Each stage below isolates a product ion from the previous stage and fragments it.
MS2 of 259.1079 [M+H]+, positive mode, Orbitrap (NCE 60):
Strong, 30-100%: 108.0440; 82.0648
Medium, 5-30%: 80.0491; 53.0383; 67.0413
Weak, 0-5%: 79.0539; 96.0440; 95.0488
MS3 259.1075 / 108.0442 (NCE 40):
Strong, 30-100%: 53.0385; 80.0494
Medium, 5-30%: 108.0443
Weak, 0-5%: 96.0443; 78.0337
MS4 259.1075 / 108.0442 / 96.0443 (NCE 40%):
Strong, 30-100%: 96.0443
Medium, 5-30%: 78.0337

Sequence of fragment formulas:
C14H15N2O3+, minus C8H9NO2 gives C6H6NO+, minus C gives C5H6NO+
Formula: C14H14N2O3
Smiles: Cc1cc(NC(=O)c2cccn2C)ccc1C(=O)O
